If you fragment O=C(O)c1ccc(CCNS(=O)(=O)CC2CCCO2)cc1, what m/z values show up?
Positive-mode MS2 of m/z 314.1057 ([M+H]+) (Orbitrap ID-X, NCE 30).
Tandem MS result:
strong (>30%): 131.0488 [C9H7O+] 149.0594 [C9H9O2+] 67.0539 [C5H7+] 119.0487 [C8H7O+]
medium (5-30%): 105.0695 [C8H9+] 153.0341 178.0526 [C6H12NO3S+] 85.0645 [C5H9O+] 149.0265 [C5H9O3S+] 71.0488 [C4H7O+]
